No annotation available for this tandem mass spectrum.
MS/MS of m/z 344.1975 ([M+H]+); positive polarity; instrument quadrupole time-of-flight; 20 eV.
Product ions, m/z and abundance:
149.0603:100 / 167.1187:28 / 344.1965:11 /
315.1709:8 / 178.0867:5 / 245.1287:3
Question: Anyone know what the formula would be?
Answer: C19H25N3O3
Question: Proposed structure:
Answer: CCn1cc(C2OCCC2CNCc2ccc3c(c2)OCCO3)cn1
